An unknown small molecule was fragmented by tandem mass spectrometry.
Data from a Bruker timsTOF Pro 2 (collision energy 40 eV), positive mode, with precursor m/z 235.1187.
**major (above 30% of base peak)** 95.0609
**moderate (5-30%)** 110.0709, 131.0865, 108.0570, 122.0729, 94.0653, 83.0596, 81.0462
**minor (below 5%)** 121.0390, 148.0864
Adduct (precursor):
[M+H-CH3OH]+
Neutral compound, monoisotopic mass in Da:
266.1379
What's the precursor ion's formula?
C11H15N4O2+
For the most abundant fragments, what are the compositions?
122.0729 C6H8N3+; 121.0390 C6H5N2O+; 110.0709 C5H8N3+; 108.0570 C5H6N3+; 95.0609 C5H7N2+; 94.0653 C6H8N+; 83.0596 C4H7N2+; 81.0462 C4H5N2+
Annotation, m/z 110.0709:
C5H8N3+
Neutral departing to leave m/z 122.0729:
C5H7NO2
What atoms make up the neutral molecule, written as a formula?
C12H18N4O3
Calc. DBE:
6
Which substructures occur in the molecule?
amide; methoxy; pyrazole
Proposed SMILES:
CNC(=O)C1CN(C(=O)C(OC)c2cnn(C)c2)C1
